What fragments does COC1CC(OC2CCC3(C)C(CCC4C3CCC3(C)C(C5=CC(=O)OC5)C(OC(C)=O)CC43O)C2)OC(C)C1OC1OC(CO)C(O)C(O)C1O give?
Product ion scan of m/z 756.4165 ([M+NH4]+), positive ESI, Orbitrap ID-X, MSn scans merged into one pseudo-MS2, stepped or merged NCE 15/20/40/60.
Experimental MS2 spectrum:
41.039 160 C3H5+
43.018 135 C2H3O+
45.034 77 C2H5O+
59.049 79 C3H7O+
65.039 78 C5H5+
67.054 421 C5H7+
69.033 439 C4H5O+
71.049 171 C4H7O+
85.028 142 C4H5O2+
85.065 219 C5H9O+
95.049 207 C6H7O+
105.070 101 C8H9+
113.060 999 C6H9O2+
145.049 105 C6H9O4+
145.086 698 C7H13O3+
189.076 87 C8H13O5+
337.216 300 C23H29O2+
355.227 352 C23H31O3+
373.238 634 C23H33O4+
433.259 649 C25H37O6+
